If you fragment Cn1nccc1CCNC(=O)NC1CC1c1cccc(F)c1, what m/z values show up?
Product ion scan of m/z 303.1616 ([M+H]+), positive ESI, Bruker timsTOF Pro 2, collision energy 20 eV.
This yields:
152.0846 (999), 109.0766 (409), 303.1625 (327), 126.1032 (231), 135.0609 (110), 109.0453 (32), 138.1031 (20)
